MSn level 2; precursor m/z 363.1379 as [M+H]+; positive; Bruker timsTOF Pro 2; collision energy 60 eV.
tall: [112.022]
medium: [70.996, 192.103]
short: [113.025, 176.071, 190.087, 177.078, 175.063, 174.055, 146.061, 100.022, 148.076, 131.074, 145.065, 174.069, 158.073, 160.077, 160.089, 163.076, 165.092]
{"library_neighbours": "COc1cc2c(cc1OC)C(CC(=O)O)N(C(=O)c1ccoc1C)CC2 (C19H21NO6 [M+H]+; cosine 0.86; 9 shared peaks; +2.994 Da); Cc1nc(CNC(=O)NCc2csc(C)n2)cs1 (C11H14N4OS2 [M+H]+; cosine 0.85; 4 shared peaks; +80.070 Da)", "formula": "C18H22N2O4S", "fragments": "192.103 C11H14NO2+; 190.087 C11H12NO2+; 177.078 C10H11NO2+; 176.071 C10H10NO2+; 112.022 C5H6NS+", "smiles": "COc1cc2c(cc1OC)C(CC(=O)O)N(Cc1cnc(C)s1)CC2", "name": "2-{6,7-dimethoxy-2-[(2-methyl-1,3-thiazol-5-yl)methyl]-1,2,3,4-tetrahydroisoquinolin-1-yl}acetic acid"}
